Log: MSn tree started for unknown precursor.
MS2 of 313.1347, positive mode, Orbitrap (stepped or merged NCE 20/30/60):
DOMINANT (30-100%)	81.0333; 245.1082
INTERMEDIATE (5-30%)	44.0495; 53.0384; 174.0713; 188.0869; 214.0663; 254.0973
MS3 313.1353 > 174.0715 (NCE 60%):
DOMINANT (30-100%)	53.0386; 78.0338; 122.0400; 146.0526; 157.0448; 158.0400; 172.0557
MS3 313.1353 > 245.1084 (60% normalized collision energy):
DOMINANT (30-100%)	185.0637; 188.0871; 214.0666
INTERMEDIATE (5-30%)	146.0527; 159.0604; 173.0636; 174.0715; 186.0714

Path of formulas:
C18H18FN2O2+ -(C7H9NO2)-> C11H9FN+
C18H18FN2O2+ -(C4H4O)-> C14H14FN2O+
{"adduct": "[M+H]+", "formula": "C18H17FN2O2", "smiles": "CN(Cc1ccco1)C(=O)Cc1cccn1-c1ccc(F)cc1", "name": "2-[1-(4-FLUOROPHENYL)-1H-PYRROL-2-YL]-N-[(FURAN-2-YL)METHYL]-N-METHYLACETAMIDE"}
